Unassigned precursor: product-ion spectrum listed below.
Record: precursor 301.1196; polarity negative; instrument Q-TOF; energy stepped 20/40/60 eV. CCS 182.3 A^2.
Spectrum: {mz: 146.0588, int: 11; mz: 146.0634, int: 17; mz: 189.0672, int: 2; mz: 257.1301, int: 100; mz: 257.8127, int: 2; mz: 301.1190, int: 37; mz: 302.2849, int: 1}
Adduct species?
[M-H]-
Which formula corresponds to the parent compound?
C16H18N2O4
Groups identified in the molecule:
carboxylic acid, amide, lactam, benzene ring, piperidine
Putative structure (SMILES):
O=C1CCc2cc(C(=O)N3CCCC(C(=O)O)C3)ccc2N1
